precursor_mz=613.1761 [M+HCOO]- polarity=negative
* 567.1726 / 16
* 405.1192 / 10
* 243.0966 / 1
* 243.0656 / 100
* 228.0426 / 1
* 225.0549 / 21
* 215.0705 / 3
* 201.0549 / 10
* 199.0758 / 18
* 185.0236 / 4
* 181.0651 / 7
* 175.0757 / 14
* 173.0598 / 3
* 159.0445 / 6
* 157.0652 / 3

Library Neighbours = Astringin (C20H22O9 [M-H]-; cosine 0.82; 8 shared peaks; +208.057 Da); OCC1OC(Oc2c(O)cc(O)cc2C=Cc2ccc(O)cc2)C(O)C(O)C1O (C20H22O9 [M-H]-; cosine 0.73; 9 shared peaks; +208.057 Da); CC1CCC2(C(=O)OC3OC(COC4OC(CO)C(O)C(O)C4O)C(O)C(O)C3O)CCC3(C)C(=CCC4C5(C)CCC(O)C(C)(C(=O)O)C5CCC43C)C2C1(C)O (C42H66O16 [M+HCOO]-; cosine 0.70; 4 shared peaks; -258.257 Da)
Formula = C26H32O14
Fragments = 405.1192 C20H21O9-; 243.0656 C14H11O4-; 225.0549 C14H9O3-; 201.0549 C12H9O3-; 199.0758 C13H11O2-; 185.0236 C11H5O3-; 181.0651 C13H9O-; 159.0445 C10H7O2-
Rdbe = 11
Np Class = Shikimates and Phenylpropanoids; Stilbenoids; Monomeric stilbenes
Groups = phenol, alcohol, glycoside, benzene ring
Smiles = OCC1OC(Oc2cc(O)cc(C=Cc3ccc(OC4OC(CO)C(O)C(O)C4O)cc3O)c2)C(O)C(O)C1O
Name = Mulberroside A
Reported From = Morus alba, Morus nigra, Morus lhou
Instrument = Orbitrap ID-X, MSn scans merged into one pseudo-MS2
Collision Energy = NCE 15/20/40/60 merged
